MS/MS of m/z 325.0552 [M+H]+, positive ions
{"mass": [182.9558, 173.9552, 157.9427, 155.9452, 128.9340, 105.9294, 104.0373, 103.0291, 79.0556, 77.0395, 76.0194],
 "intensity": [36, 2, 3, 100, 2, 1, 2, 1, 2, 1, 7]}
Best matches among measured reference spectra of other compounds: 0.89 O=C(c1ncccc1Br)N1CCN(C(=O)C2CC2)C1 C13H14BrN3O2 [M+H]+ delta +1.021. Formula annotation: C14H17BrN2O2. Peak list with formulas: 182.9558 C6H4BrN2+; 155.9452 C5H3BrN+; 76.0194 C5H2N+. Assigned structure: O=C(c1ncccc1Br)N1CCOC2CCCCC21. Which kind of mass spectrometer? Bruker timsTOF Pro 2. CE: 60 eV. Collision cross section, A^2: 161.1.
